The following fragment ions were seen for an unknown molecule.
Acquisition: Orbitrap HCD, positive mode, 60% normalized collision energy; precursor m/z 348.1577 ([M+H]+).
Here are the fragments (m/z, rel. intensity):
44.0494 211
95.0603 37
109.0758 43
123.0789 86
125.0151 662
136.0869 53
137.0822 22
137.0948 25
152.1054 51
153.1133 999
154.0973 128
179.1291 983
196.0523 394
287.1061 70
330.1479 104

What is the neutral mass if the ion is [M+H]+? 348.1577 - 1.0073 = 347.1504 Da.
Elemental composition C17H22ClN5O (-2.5 ppm, RDBE 9), picked from 32 formulas within 5 ppm.
Top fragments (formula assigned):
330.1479 C17H21ClN5+, loss of water (H2O)
196.0523 C10H11ClNO+, loss of C7H12N4
179.1291 C9H15N4+, loss of C8H8ClNO
153.1133 C7H13N4+, loss of C10H10ClNO
125.0151 C7H6Cl+, loss of C10H17N5O; chlorobenzyl
123.0789 C6H9N3+, loss of C11H14ClN2O
44.0494 C2H6N+, loss of C15H17ClN4O
For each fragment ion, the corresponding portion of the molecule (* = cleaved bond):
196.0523 *CCNC(=O)Cc1ccc(Cl)cc1
179.1291 *CCNc1nc(C)cc(N(C)C)n1
153.1133 *Nc1nc(C)cc(N(C)C)n1
125.0151 *Cc1ccc(Cl)cc1
With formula C17H22ClN5O, the structure that explains the spectrum is Cc1cc(N(C)C)nc(NCCNC(=O)Cc2ccc(Cl)cc2)n1.
